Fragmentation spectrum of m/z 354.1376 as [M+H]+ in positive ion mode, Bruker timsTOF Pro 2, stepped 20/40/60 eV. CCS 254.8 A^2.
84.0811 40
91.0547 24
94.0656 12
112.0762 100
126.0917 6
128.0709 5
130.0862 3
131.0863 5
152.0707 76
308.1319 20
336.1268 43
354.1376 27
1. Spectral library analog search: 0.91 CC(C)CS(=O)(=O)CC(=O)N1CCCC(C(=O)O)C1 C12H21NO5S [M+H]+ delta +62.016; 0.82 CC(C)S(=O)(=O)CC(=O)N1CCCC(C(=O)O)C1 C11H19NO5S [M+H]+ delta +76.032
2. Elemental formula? C17H23NO5S
3. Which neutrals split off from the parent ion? H2O (water) to 336.1268; CH2O2 (formic acid (or H2O + CO)) to 308.1319
4. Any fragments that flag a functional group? 91.0547 = benzyl/tropylium; 84.0811 = tetrahydropyridinium (piperidine type)
5. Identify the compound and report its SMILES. O=C(O)C1CCCN(C(=O)CS(=O)(=O)CCCc2ccccc2)C1
